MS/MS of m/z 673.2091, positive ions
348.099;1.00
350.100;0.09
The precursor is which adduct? [2M+Na]+. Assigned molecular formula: C14H19N3O4S. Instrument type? Bruker timsTOF Pro 2. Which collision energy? stepped 20/40/60 eV. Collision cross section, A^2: 238.3.
